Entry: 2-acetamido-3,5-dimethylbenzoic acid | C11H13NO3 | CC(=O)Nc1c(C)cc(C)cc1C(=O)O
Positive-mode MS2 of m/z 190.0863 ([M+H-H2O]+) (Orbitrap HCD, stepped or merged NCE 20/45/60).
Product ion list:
43.018:123[C2H3O+] 79.054:20 80.049:25 91.054:92[C7H7+] 93.070:67[C7H9+] 95.049:88 103.054:62[C8H7+] 120.080:269[C8H10N+] 144.081:47[C10H10N+] 148.075:262[C9H10NO+] 172.076:29[C11H10NO+] 190.086:999[C11H12NO2+]
